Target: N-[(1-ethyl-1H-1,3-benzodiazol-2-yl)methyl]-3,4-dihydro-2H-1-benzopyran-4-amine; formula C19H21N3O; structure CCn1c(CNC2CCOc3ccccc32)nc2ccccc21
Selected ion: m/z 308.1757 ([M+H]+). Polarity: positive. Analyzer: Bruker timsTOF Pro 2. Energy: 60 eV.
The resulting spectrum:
s (above 30% of base peak): [105.071 [C8H9+]]
m (5-30%): [103.055 [C8H7+], 159.093 [C10H11N2+], 133.067 [C9H9O+], 79.056 [C6H7+], 77.040 [C6H5+], 131.061 [C8H7N2+], 91.055 [C7H7+], 118.066 [C8H8N+], 119.063 [C7H7N2+]]
w (below 5%): [92.051 [C6H6N+], 115.055 [C9H7+], 104.051 [C7H6N+], 117.058 [C8H7N+]]
Ion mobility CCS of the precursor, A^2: 165.6
